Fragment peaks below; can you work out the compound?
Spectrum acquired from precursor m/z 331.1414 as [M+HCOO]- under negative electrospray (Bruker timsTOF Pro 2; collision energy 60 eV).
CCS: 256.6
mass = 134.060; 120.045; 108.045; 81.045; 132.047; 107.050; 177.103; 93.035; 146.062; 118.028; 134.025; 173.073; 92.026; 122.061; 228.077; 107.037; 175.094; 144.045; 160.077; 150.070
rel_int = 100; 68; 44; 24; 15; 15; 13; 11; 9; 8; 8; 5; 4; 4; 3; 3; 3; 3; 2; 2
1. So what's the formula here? C15H18N4O2
2. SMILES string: Cn1cc(C(=O)N2CCN(c3cccc(O)c3)CC2)cn1
3. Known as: 3-[4-(1-methyl-1H-pyrazole-4-carbonyl)piperazin-1-yl]phenol
